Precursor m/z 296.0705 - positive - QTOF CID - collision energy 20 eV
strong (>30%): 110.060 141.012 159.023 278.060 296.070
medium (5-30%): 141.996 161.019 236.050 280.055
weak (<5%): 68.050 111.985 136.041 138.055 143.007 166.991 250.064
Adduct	[M+H]+
Formula	C12H13N3O4S
Name	2-{[2-(3,5-dimethyl-1,2-oxazol-4-yl)acetamido]methyl}-1,3-thiazole-4-carboxylic acid
Smiles	Cc1noc(C)c1CC(=O)NCc1nc(C(=O)O)cs1
